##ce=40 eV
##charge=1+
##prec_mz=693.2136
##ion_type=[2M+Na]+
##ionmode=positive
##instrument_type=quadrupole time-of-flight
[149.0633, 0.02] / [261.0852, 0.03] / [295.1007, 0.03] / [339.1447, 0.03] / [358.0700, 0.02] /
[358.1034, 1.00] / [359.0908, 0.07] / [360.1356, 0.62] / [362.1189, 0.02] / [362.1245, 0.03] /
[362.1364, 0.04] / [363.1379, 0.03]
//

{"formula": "C16H21N3OS2"}
